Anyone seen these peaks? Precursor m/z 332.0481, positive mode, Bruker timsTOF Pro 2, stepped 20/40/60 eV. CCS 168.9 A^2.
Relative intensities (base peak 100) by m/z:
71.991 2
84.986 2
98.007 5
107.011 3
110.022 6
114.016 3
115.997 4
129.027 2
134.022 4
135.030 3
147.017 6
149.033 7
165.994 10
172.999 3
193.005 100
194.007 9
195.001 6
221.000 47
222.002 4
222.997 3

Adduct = [M+H]+
Neutral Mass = 331.0402
Precursor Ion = C13H10F4N3OS+
Fragments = 221.000 C7H4F3N2OS+
Formula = C13H9F4N3OS
Rdbe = 9
Groups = amide, thioether, benzene ring, pyrimidine, trifluoromethyl, aryl fluoride
Smiles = O=C(CSc1nccc(C(F)(F)F)n1)Nc1cccc(F)c1
